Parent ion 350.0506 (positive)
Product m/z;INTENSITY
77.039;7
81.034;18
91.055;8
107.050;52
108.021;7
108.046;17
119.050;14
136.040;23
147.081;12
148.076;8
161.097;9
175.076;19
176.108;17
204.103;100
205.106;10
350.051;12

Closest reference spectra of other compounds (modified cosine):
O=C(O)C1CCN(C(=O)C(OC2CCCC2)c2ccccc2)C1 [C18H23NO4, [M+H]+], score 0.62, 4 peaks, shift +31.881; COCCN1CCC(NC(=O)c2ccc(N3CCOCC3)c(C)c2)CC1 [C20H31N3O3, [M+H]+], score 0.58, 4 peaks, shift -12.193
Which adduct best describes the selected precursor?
[M+H]+
Suggest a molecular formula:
C15H16BrN3O2
Functional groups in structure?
amide; furan; pyrazole; aryl bromide
Structural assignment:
O=C(c1ccc(Cn2cc(Br)cn2)o1)N1CCC12CCC2
MS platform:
Bruker timsTOF Pro 2
Energy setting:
stepped 20/40/60 eV
Collision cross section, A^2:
175.5
